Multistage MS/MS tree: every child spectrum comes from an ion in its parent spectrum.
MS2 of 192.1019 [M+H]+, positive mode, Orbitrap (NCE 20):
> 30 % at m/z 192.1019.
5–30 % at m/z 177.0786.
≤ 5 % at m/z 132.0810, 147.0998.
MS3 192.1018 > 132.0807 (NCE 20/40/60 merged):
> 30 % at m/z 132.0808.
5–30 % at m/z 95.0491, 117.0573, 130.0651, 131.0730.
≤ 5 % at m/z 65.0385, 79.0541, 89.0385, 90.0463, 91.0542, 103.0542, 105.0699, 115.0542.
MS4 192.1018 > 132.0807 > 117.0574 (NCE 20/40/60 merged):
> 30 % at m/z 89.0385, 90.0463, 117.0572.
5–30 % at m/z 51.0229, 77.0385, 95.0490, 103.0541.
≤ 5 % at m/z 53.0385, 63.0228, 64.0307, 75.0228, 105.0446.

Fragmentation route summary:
C11H14NO2+ -(C2H4O2)-> C9H10N+ -(CH3)-> C8H7N+
FORMULA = C11H13NO2
SMILES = CN1CCc2cc(CC(=O)O)ccc21
